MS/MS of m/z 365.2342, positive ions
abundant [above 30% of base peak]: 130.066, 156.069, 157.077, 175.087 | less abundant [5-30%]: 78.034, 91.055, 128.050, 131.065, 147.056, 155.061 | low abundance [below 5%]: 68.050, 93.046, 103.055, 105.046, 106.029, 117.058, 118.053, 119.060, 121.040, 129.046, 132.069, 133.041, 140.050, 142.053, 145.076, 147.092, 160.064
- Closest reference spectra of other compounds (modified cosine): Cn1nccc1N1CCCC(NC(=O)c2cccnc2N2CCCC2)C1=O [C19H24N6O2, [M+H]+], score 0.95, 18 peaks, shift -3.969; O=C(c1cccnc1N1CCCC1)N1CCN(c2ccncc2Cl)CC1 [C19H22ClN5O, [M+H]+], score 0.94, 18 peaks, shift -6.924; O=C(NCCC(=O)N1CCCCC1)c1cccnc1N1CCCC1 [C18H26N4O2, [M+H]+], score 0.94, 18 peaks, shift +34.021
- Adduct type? [M+H]+
- What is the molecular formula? C22H28N4O
- Assigned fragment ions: 175.087 C10H11N2O+, 157.077 C10H9N2+, 156.069 C10H8N2+, 130.066 C9H8N+, 91.055 C7H7+
- Number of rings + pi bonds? 11
- What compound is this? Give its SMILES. O=C(NC1CCN(Cc2ccccc2)CC1)c1cccnc1N1CCCC1
- MS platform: Bruker timsTOF Pro 2
- Energy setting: 60 eV
- CCS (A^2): 191.2
